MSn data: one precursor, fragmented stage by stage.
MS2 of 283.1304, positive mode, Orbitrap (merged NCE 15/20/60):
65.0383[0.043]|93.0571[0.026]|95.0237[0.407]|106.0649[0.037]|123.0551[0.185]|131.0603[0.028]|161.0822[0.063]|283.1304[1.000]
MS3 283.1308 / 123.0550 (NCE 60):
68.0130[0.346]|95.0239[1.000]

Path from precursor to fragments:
C14H15N6O+, minus C8H8N4 gives C6H7N2O+
Adduct: [M+H]+
Formula: C14H14N6O
Smiles: CCn1cc(C(=O)Nc2ccc(-n3ccnn3)cc2)cn1
